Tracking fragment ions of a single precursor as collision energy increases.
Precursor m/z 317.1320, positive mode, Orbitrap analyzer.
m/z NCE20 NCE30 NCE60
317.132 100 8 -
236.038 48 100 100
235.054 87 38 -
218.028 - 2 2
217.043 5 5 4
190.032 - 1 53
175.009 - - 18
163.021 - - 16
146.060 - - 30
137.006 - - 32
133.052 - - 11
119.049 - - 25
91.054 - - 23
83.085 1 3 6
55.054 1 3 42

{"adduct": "[M+H]+", "fragments": "235.054 C11H11N2O2S+, 190.032 C10H8NOS+, 175.009 C9H5NOS+, 91.054 C7H7+, 55.054 C4H7+", "formula": "C17H20N2O2S", "smiles": "COc1ccccc1-c1nc(C(=O)NC2CCCCC2)cs1"}
